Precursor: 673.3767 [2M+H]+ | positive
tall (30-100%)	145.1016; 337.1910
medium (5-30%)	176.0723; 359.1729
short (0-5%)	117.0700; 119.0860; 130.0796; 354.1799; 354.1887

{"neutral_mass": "336.1838", "formula": "C21H24N2O2", "fragments": "337.1910 C21H25N2O2+, 176.0723 C10H10NO2+, 145.1016 C11H13+", "smiles": "CC(=O)NCc1ccc(C(=O)NC(c2ccc(C)cc2)C2CC2)cc1", "instrument": "Bruker timsTOF Pro 2", "collision_energy": "20/40/60 eV combined", "ccs": "262.2"}
